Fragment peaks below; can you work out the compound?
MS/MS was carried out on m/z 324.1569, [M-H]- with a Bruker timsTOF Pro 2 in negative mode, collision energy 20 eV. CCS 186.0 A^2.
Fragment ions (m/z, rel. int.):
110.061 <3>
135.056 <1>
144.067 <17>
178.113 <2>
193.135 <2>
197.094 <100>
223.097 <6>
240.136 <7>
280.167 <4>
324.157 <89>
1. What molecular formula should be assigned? C15H23N3O5
2. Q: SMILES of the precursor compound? CC(C)(C)c1noc(CCC(=O)N2CCOC(CC(=O)O)C2)n1
